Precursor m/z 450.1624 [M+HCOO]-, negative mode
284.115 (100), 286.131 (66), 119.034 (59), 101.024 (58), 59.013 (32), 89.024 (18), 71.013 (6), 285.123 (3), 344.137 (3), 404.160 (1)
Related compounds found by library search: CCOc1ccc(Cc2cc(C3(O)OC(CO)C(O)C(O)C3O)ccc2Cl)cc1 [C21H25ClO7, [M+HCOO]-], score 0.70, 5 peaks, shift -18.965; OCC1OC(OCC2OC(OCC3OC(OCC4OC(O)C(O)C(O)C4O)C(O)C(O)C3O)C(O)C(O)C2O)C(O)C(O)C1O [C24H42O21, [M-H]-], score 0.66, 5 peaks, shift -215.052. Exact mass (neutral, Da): 405.1648. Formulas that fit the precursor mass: C11H26ClF2N9OS (+1.1 ppm), C18H23N5O6 (-1.6 ppm), C18H26ClF6N (-3.9 ppm); 59 CHNOPSFCl formulas within 5 ppm. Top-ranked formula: C18H23N5O6. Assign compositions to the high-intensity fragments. 286.131 C14H16N5O2-; 284.115 C14H14N5O2-; 119.034 C4H7O4-. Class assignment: Organoheterocyclic compounds / Pteridines and derivatives. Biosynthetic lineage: Alkaloids; Pseudoalkaloids; pteridine alkaloids. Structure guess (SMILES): Cc1cc2nc3c(=O)[nH]c(=O)nc-3n(CC(O)C(O)C(O)CO)c2cc1N(C)C. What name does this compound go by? Roseoflavin. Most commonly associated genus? Streptomyces. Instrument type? Orbitrap ID-X. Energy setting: NCE 20.
